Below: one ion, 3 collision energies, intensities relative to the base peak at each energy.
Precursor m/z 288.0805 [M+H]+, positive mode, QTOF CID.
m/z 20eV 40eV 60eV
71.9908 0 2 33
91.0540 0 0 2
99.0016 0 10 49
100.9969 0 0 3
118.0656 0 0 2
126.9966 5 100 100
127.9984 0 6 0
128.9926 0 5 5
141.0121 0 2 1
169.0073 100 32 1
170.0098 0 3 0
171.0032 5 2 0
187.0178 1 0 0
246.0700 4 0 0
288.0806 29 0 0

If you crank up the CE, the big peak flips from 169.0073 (C6H5N2O2S+) to 126.9966 (C4H3N2OS+).
Formula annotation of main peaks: 169.0073 C6H5N2O2S+; 126.9966 C4H3N2OS+; 99.0016 C3H3N2S+. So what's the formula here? C14H13N3O2S. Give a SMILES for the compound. CC(=O)Nc1nc(C(=O)N2CCc3ccccc32)cs1.
